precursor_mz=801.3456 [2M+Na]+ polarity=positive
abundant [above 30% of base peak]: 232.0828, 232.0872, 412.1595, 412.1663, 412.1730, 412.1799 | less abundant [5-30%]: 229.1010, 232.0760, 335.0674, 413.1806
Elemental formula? C20H27N3O3S
Best-matching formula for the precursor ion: C40H54N6NaO6S2+
Key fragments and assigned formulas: 412.1663 C20H27N3NaO3S+
In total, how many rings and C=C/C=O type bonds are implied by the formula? 9
Best-matching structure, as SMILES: COc1ccc(-c2nc(C)c(C(C)NC(=O)N3CCC(C)(O)CC3)s2)cc1
Name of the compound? 4-hydroxy-N-{1-[2-(4-methoxyphenyl)-4-methyl-1,3-thiazol-5-yl]ethyl}-4-methylpiperidine-1-carboxamide
Which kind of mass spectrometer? Bruker timsTOF Pro 2
Energy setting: 60 eV
Collision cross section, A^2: 281.3
